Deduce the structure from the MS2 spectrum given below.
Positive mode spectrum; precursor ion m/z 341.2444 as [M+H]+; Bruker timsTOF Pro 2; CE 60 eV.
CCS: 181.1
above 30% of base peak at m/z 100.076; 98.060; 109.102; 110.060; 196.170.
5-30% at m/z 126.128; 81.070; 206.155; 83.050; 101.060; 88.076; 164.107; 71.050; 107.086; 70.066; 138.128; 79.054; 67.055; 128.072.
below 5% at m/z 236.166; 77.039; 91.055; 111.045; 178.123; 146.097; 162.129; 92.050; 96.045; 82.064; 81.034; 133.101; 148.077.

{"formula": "C18H32N2O4", "smiles": "O=C(NCC1(CN2CCOCC2)CCCCC1)C1(O)CCOCC1"}
